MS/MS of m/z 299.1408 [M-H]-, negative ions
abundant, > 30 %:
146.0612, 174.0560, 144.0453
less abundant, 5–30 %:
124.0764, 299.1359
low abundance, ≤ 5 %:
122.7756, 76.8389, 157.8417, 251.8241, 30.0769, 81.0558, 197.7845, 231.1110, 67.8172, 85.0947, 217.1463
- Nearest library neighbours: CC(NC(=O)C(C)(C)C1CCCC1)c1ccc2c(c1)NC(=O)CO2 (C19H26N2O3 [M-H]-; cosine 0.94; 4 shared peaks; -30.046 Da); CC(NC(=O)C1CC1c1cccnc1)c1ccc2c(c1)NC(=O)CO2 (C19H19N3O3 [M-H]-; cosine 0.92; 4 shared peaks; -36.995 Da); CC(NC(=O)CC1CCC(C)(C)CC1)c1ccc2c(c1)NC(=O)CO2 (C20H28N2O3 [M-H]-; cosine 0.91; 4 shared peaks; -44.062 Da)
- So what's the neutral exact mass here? 300.1474
- Elemental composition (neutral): C17H20N2O3
- Identify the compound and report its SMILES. C1Oc2ccc(C(C)NC(=O)CC3C=CCC3)cc2NC1=O
- Which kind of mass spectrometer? Bruker timsTOF Pro 2
- Energy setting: 40 eV
- CCS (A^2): 184.1
